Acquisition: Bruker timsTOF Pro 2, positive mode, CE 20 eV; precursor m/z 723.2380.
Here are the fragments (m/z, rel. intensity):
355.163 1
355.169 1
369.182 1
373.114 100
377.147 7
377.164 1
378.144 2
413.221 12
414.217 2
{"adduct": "[2M+Na]+", "neutral_mass": "350.1242", "formula": "C18H17F3N2O2", "precursor_ion": "C36H34F6N4NaO4+"}
